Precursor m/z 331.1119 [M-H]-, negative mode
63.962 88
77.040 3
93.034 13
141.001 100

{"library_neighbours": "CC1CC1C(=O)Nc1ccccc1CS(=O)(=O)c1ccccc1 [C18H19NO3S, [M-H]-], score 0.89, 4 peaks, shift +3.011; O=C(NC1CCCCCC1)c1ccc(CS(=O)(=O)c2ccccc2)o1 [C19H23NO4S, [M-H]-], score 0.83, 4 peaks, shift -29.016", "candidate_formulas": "C16H22ClFO4 (+0.3 ppm), C17H20N2O3S (-0.9 ppm), C15H14F2N6O (-1.6 ppm), C10H23ClFN4O3P (+3.4 ppm); 37 CHNOPSFCl formulas within 5 ppm", "formula": "C17H20N2O3S", "name": "N'-(4-butoxybenzylidene)benzenesulfonohydrazide", "smiles": "CCCCOc1ccc(C=NNS(=O)(=O)c2ccccc2)cc1", "instrument": "Orbitrap ID-X, MSn scans merged into one pseudo-MS2", "collision_energy": "NCE 20/30/40/60 merged"}
